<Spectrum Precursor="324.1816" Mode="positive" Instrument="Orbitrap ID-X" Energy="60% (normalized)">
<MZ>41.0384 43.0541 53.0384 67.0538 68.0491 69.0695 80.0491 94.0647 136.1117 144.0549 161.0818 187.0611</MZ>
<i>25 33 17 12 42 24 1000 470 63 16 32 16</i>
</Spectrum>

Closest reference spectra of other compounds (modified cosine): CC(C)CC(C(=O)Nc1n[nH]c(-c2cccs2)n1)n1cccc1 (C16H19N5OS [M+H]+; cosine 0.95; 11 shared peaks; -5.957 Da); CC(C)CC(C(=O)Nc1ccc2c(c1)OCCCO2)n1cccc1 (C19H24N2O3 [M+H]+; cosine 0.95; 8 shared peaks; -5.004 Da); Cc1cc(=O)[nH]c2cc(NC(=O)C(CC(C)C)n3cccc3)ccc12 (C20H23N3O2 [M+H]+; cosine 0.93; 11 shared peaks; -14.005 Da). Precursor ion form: [M+H]+. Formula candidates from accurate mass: C10H22F5N5O (-0.4 ppm), C18H21N5O (-0.9 ppm), C13H21F4N5 (+3.1 ppm), C15H27F2NO2S (+3.9 ppm); 11 CHNOPSFCl formulas within 5 ppm. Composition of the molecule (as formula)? C18H21N5O. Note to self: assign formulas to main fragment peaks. 136.1117 C9H14N+; 94.0647 C6H8N+; 80.0491 C5H6N+. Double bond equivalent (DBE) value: 11. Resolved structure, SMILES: CC(C)CC(C(=O)Nc1cccc(-c2ncn[nH]2)c1)n1cccc1.
